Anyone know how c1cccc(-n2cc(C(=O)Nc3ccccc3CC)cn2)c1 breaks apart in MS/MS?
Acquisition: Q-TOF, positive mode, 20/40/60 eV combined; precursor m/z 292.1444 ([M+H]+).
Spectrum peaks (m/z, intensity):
strong (>30%): 171.056 [C10H7N2O+] 292.145 [C18H18N3O+]
medium (5-30%): 77.039 [C6H5+] 89.039 [C7H5+] 116.050 [C8H6N+] 145.077 [C9H9N2+]
Collision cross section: 173.1
